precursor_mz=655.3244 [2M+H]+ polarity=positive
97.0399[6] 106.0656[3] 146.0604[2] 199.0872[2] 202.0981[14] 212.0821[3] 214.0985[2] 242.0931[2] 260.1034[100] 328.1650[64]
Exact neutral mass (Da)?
327.1583
Proposed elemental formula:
C18H21N3O3
Record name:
2-(cyclopentyloxy)-N-[2-methyl-4-(pyrimidin-2-yloxy)phenyl]acetamide
Propose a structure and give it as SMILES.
Cc1cc(Oc2ncccn2)ccc1NC(=O)COC1CCCC1
Instrument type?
Bruker timsTOF Pro 2
Collision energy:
stepped 20/40/60 eV
Collision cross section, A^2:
270.8
